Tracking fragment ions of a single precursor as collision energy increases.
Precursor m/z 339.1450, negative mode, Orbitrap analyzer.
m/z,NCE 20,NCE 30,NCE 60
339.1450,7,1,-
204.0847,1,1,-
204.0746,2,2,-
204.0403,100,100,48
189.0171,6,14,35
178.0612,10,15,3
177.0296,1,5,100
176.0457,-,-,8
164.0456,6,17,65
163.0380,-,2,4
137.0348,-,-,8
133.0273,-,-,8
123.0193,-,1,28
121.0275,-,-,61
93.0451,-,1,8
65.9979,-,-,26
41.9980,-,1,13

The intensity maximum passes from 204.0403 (C9H6N3O3-) at low energy to 177.0296 (C8H5N2O3-) at high energy.
Name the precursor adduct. [M-H]-
Formula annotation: C18H20N4O3
Known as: 2-{3,6-DIMETHYL-4-OXO-4H,5H-[1,2]OXAZOLO[5,4-D]PYRIMIDIN-5-YL}-N-(2,4,6-TRIMETHYLPHENYL)ACETAMIDE
Propose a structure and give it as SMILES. c1(C)cc(C)cc(C)c1NC(=O)Cn1c(C)nc2onc(C)c2c1=O
